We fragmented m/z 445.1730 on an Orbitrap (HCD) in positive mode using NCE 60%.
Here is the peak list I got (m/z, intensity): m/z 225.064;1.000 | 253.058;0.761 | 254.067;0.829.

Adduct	[M+Na]+
Neutral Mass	422.1842
Formula	C24H26N2O5
Precursor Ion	C24H26N2NaO5+
Fragments	254.067 C12H11N2NaO3+, 253.058 C12H10N2NaO3+, 225.064 C11H10N2NaO2+
Smiles	COc1ccc(NC(=O)c2ccco2)cc1NC(=O)COc1cc(C)ccc1C(C)C
